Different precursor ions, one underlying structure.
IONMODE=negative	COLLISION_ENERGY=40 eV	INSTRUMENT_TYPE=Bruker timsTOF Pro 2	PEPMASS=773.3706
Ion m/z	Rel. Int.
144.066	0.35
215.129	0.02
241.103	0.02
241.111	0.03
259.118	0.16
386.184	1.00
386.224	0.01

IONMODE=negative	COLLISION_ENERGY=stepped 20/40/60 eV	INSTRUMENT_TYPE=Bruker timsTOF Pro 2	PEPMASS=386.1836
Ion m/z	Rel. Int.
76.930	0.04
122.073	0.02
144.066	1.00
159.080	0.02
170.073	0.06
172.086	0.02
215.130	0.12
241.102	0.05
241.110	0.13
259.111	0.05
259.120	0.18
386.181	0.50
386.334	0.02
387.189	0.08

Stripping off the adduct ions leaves 387.1889 from 773.3706 as [2M-H]-; 387.1909 from 386.1836 as [M-H]-.
Q: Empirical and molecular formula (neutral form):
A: C19H25N5O4
Q: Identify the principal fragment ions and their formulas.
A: from the [2M-H]- precursor, 386.184 C19H24N5O4-; 144.066 C6H10NO3-
Q: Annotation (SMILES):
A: Cc1cc(C)nc(-n2nc(C)c(CC(=O)N3CCOC(CC(=O)O)C3)c2C)n1
